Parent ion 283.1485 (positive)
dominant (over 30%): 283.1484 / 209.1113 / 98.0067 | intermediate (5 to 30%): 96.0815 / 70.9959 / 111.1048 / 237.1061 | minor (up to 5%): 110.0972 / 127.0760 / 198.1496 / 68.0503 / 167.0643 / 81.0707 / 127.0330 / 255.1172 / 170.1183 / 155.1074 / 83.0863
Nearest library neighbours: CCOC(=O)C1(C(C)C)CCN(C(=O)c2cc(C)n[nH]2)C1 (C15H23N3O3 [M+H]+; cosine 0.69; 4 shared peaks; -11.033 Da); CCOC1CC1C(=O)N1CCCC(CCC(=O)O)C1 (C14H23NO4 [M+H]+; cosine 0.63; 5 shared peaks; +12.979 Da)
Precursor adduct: [M+H]+
Deduce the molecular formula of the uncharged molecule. C14H22N2O2S
Can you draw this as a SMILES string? CCOC(=O)C1(C(C)C)CCN(Cc2cscn2)C1
Which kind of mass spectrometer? Bruker timsTOF Pro 2
CE: stepped 20/40/60 eV
